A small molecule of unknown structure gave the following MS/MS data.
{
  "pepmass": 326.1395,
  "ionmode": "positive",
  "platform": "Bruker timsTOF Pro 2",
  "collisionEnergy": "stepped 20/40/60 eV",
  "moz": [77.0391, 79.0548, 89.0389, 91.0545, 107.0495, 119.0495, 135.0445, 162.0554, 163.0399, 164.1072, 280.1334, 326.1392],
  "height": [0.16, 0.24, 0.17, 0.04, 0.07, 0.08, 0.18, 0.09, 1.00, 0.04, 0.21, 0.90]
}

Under [M+H]+, neutral M equals 326.1395 - 1.0073 = 325.1322 Da.
44 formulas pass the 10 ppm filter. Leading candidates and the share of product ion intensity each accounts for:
C19H19NO4 +2.5 ppm, 100%
C14H20ClN5O2 +5.1 ppm, 100%
C13H20N5O3P +5.7 ppm, 100%
Tie-break: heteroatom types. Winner C19H19NO4 (+2.5 ppm, RDBE 11); runner-up C14H20ClN5O2 needs more element kinds.
Assign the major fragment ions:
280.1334 C18H18NO2+, loss of formic acid (or H2O + CO) (CH2O2)
163.0399 C9H7O3+, loss of C10H13NO
162.0554 C9H8NO2+, loss of C10H12O2
135.0445 C8H7O2+, loss of C11H13NO2
119.0495 C8H7O+, loss of C11H13NO3
107.0495 C7H7O+, loss of C12H13NO3; hydroxybenzyl
89.0389 C7H5+, loss of C12H15NO4
79.0548 C6H7+, loss of C13H13NO4
77.0391 C6H5+, loss of C13H15NO4; phenyl
Putative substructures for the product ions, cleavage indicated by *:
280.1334 *Cc1cccc(C(=O)N2CCCc3ccc(OC)cc32)c1
163.0399 *C(=O)c1cccc(CC(=O)O)c1
135.0445 *c1cccc(CC(=O)O)c1
107.0495 *c1ccc(OC)cc1*
The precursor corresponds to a C19H19NO4 species with structure COc1ccc2c(c1)N(C(=O)c1cccc(CC(=O)O)c1)CCC2.
Some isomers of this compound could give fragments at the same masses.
